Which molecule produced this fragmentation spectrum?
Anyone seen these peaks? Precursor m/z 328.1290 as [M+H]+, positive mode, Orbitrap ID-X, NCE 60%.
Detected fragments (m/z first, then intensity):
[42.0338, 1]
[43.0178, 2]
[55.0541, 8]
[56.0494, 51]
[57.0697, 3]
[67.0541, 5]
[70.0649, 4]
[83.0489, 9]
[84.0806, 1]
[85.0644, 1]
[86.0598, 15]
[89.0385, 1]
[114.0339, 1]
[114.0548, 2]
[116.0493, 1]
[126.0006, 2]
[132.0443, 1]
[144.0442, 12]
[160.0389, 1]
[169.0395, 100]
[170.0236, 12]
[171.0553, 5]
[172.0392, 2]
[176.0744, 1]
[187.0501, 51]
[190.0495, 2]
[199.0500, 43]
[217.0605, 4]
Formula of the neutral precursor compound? C17H17N3O4
Give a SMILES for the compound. o1c2ccccc2c2ncn(CC(=O)NC3CCOCC3)c(=O)c12
